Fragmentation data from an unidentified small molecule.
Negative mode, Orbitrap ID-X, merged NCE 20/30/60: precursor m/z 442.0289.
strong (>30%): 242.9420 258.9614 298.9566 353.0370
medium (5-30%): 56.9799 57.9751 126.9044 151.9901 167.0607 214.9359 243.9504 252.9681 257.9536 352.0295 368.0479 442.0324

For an [M-H]- ion, the uncharged species has mass 442.0289 + 1.0073 = 443.0362 Da.
163 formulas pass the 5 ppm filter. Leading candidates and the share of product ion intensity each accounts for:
C9H12F6N7O3PS -0.5 ppm, 98%
C11H19ClN7O4PS2 -1.0 ppm, 98%
C20H15Cl2N5OS -2.8 ppm, 98%
Candidate C20H15Cl2N5OS preferred (-2.8 ppm, RDBE 15); candidates such as C9H12F6N7O3PS achieve the same coverage only with more heteroatom kinds.
What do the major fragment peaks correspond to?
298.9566 C10H5Cl2N4OS-, loss of C10H9N
258.9614 C8H5Cl2N4S-, loss of C12H9NO
243.9504 C8H4Cl2N3S-, loss of C12H10N2O
57.9751 CNS-, loss of C19H14Cl2N4O
56.9799 C2HS-, loss of C18H13Cl2N5O
These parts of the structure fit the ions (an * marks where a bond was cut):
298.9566 *C(=O)CSc1nnc(-c2ccc(Cl)c(Cl)c2)n1N
258.9614 *Sc1nnc(-c2ccc(Cl)c(Cl)c2)n1N
243.9504 *Sc1nnc(-c2ccc(Cl)c(Cl)c2)n1*
Hence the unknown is Nn1c(SCC(=O)Nc2ccc3ccccc3c2)nnc1-c1ccc(Cl)c(Cl)c1, corresponding to C20H15Cl2N5OS.
